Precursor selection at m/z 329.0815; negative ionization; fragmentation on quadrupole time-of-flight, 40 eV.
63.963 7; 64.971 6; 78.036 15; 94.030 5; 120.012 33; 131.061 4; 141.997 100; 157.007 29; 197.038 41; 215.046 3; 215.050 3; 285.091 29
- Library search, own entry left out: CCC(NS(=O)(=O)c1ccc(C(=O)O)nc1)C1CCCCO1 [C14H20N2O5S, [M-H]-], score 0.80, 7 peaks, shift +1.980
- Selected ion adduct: [M-H]-
- What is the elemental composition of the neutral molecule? C13H18N2O6S
- What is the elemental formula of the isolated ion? C13H17N2O6S-
- Main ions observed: 285.091 C12H17N2O4S-; 197.038 C8H9N2O2S-; 157.007 C5H5N2O2S-; 141.997 C5H4NO2S-; 120.012 C3H6NO2S-; 78.036 C5H4N-; 64.971 HO2S-; 63.963 O2S-
- Structure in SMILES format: CC(COC1CCOC1)NS(=O)(=O)c1ccc(C(=O)O)nc1
